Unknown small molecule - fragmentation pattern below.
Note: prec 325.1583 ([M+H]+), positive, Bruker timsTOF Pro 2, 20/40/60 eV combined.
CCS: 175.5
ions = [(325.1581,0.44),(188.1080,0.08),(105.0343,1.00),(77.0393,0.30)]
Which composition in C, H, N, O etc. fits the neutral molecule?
C16H24N2O3S
Resolved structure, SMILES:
CCCCS(=O)(=O)NC1CCCN(C(=O)c2ccccc2)C1
